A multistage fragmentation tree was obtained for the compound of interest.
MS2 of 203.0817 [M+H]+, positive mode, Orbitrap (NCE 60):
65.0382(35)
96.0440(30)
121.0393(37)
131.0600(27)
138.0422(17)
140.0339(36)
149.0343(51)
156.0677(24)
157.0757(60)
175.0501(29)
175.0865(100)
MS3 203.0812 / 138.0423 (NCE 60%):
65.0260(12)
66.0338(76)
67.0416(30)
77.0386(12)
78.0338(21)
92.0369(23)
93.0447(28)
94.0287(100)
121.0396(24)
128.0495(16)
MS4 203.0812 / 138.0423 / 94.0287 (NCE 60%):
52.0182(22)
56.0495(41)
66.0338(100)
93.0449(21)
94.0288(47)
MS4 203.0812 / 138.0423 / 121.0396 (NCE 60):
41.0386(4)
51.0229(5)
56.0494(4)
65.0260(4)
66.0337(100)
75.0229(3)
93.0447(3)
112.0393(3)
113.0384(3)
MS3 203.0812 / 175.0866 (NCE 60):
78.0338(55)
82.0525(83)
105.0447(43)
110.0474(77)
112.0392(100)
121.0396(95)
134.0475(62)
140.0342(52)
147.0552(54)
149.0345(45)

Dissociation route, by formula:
C11H11N2O2+, minus CO gives C10H11N2O+
Formula: C11H10N2O2
Smiles: O=C(O)c1ccc2nc(C3CC3)cn2c1
